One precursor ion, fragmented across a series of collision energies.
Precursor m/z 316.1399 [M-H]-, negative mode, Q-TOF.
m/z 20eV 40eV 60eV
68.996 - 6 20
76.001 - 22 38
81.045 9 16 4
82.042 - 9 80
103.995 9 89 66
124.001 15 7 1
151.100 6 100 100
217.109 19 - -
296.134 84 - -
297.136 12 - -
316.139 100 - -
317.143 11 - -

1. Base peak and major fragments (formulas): 296.134 C13H16F2N5O-, 217.109 C11H13N4O-, 124.001 C3HF3NO-, 103.995 C3F2NO-, 82.042 C3H4N3-, 81.045 C4H5N2-, 76.001 C2F2N-, 68.996 CF3-
2. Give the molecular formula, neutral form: C13H18F3N5O
3. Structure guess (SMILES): FC(F)(F)CNC(=O)N1CCCC(c2nncn2C2CC2)C1
4. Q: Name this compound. 3-(4-cyclopropyl-4H-1,2,4-triazol-3-yl)-N-(2,2,2-trifluoroethyl)piperidine-1-carboxamide
